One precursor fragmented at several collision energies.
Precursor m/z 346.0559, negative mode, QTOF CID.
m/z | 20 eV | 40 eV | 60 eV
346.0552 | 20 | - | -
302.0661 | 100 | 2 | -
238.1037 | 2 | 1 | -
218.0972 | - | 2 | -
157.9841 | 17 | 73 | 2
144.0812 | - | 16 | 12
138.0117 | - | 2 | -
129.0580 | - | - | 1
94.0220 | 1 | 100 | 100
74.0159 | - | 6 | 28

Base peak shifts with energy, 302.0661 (C16H13FNO2S-) first, then 94.0220 (C6H3F-) at the top of the ramp.
{"adduct": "[M-H]-", "fragments": "302.0661 C16H13FNO2S-; 157.9841 C6H3FO2S-; 144.0812 C10H10N-; 94.0220 C6H3F-; 74.0159 C6H2-", "formula": "C17H14FNO4S", "smiles": "O=C(O)c1ccc(S(=O)(=O)N2CC3(CC3)c3ccccc32)c(F)c1"}
